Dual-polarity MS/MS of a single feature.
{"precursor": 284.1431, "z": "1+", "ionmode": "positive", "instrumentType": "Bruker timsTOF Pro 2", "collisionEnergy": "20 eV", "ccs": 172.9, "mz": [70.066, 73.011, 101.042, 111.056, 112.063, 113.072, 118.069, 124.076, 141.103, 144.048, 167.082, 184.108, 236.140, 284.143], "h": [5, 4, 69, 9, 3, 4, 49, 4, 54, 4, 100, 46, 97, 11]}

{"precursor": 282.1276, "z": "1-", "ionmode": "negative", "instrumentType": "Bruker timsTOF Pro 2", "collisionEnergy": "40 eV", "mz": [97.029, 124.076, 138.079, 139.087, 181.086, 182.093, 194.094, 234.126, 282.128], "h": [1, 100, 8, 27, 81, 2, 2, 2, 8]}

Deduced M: 283.1358 from 284.1431 as [M+H]+; 283.1349 from 282.1276 as [M-H]-.
Proposed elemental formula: C13H21N3O2S
Write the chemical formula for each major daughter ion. from the [M+H]+ precursor, 236.140 C12H18N3O2+, 167.082 C8H11N2O2+, 141.103 C7H13N2O+, 118.069 C5H12NS+, 101.042 C5H9S+
Structure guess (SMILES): CSC1(CNC(=O)Nc2cc(C(C)(C)C)on2)CC1
Which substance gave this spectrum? 1-(5-tert-butyl-1,2-oxazol-3-yl)-3-{[1-(methylsulfanyl)cyclopropyl]methyl}urea
